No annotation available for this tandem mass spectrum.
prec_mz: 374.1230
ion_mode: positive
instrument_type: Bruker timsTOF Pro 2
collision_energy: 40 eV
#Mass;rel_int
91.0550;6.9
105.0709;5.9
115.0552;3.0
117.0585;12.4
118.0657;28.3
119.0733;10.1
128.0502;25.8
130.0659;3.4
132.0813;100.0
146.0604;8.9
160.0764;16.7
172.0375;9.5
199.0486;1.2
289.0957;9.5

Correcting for [M+H]+, the parent compound comes out at 374.1230 - 1.0073 = 373.1157 Da.
Taking C18H14F3N5O from the 107 candidates at 10 ppm (+1.8 ppm error, RDBE 13).
Taking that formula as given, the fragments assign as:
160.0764 C10H10NO+, loss of C8H5F3N4
146.0604 C9H8NO+, loss of C9H7F3N4
132.0813 C9H10N+, loss of C9H5F3N4O
Structure: O=C(Cn1nnc(-c2cccc(C(F)(F)F)c2)n1)N1CCc2ccccc21 (C18H14F3N5O).
